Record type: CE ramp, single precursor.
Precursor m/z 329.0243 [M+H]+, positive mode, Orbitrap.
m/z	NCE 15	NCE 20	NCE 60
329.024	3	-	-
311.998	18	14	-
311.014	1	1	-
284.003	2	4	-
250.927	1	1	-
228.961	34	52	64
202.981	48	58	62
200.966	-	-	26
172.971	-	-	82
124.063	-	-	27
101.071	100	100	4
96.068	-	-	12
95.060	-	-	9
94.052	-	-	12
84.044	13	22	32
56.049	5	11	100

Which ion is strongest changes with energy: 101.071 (C4H9N2O+) at the low end, 56.049 (C3H6N+) at the high end.
Formula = C11H13BrN4O3
Name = 1-{[(5-bromo-1-methyl-2-oxo-1,2-dihydropyridin-3-yl)carbamoyl]amino}cyclopropane-1-carboxamide
Smiles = Cn1cc(Br)cc(NC(=O)NC2(C(N)=O)CC2)c1=O
